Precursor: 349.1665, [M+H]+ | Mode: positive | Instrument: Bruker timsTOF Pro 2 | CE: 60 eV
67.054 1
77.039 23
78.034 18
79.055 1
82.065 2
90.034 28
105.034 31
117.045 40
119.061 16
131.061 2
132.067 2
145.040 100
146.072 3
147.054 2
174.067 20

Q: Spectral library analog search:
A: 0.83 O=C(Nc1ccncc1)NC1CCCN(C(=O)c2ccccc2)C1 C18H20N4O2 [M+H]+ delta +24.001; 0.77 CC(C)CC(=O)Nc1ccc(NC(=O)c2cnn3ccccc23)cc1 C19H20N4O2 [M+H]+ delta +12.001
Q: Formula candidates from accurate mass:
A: C20H20N4O2 (+1.7 ppm), C19H25ClN2O2 (-3.5 ppm), C11H26ClFN4O5 (+4.7 ppm), C12H27ClF2N4OS (+8.6 ppm), C16H16N10 (+9.4 ppm); 64 CHNOPSFCl formulas within 10 ppm
Q: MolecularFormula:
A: C20H20N4O2
Q: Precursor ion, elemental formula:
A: C20H21N4O2+
Q: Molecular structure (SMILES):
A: c1ccc2ncc(C(=O)N3CCC(NC(=O)c4ccccc4)CC3)n2c1
Q: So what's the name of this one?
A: N-(1-{imidazo[1,2-a]pyridine-3-carbonyl}piperidin-4-yl)benzamide
